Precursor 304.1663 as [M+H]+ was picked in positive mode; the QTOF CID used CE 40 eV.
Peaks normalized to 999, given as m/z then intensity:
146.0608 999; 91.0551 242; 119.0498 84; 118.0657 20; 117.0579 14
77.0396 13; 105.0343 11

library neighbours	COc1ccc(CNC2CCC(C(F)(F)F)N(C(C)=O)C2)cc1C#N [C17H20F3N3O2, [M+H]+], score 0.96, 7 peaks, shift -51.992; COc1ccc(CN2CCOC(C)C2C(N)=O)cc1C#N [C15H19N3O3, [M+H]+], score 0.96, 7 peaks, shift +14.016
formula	C16H21N3O3
fragments	146.0608 C9H8NO+; 119.0498 C8H7O+; 91.0551 C7H7+
groups	amide, methoxy, tertiary amine, nitrile, benzene ring, pyrrolidine
smiles	COCC1(C(N)=O)CCCN1Cc1ccc(OC)c(C#N)c1
